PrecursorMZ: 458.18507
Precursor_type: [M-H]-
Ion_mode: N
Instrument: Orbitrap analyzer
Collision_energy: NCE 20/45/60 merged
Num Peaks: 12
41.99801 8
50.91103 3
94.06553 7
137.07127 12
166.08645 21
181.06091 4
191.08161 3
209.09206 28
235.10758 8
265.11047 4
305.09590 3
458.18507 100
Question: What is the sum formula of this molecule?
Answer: C24H30ClN3O4
Question: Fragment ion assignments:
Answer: 265.11047 C14H18ClN2O-, 94.06553 C6H8N-, 41.99801 CNO-
Question: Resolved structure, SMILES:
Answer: N(Cc1ccccc1Cl)C(=O)CC1CCN(C(=O)c2[nH]c(C)c(C(=O)OCC)c2C)CC1
